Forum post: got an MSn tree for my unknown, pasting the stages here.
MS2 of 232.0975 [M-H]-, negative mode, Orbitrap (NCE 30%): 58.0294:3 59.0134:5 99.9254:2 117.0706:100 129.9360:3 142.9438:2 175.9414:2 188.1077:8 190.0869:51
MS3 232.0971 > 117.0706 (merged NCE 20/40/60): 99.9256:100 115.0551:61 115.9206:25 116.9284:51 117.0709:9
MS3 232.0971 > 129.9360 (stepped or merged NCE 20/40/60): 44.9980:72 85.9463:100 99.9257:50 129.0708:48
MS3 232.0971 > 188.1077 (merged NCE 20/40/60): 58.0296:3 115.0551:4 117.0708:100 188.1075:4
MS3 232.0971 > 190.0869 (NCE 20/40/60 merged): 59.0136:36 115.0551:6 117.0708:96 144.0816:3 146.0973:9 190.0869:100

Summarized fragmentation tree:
C13H14NO3- -(C4H5NO3)-> C9H9-
C13H14NO3- -(CO2)-> C12H14NO-
C13H14NO3- -(C2H2O)-> C11H12NO2-
Formula: C13H15NO3
Smiles: c1ccc2c(c1)CCN(C(C)=O)C2CC(=O)O
